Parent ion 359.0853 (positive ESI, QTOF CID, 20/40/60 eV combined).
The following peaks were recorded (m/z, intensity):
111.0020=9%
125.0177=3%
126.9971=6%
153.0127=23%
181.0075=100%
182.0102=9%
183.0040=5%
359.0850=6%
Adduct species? [M+H]+. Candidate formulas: C29H10 (-0.6 ppm), C21H14N2O2S (+1.2 ppm), C11H20F5O3PS (-3.0 ppm), C13H19ClN6S2 (-5.8 ppm); 136 CHNOPSFCl formulas within 10 ppm. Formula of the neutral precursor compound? C21H14N2O2S. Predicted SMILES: O=C1C2C3c4ccccc4C(c4ccccc43)C2C(=O)N1c1nccs1.
